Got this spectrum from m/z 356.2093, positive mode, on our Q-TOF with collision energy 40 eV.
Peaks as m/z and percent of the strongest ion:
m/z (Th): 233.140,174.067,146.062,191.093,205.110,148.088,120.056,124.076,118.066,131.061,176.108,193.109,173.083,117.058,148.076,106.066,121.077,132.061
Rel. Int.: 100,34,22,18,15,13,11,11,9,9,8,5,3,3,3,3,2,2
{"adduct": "[M+H]+", "formula": "C19H25N5O2", "smiles": "CCc1ccc(OC2CCN(c3ccc(C(=O)NC(C)C)nn3)C2)nc1"}
